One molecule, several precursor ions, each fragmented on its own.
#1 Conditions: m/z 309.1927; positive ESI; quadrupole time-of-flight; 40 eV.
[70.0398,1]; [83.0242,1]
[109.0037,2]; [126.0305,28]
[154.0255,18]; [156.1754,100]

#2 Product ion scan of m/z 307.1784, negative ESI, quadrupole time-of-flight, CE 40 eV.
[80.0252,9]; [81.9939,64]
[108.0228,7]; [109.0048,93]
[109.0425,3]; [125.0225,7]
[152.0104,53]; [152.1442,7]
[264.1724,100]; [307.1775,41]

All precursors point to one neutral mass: 308.1854 from 309.1927 as [M+H]+, 308.1857 from 307.1784 as [M-H]-.
Q: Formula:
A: C15H24N4O3
Q: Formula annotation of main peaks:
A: from the [M-H]- precursor, 264.1724 C14H22N3O2-, 152.1442 C10H18N-, 152.0104 C5H2N3O3-, 109.0048 C4HN2O2-, 80.0252 C3H2N3-
Q: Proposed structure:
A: CC(C)CCC1CCN(C(=O)c2[nH]c(=O)[nH]c(=O)c2N)CC1
